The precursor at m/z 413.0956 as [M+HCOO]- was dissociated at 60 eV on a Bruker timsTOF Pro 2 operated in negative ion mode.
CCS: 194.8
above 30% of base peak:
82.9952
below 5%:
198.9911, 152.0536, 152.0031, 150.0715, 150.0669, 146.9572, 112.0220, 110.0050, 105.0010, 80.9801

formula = C15H20N4O3S2
fragments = 152.0536 C8H10NS-; 82.9952 C4H3S-; 80.9801 C4HS-
groups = sulfone; urea; thiophene; pyrazole
smiles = CCn1cc(CNC(=O)NC2CC(C)S(=O)(=O)c3sccc32)cn1
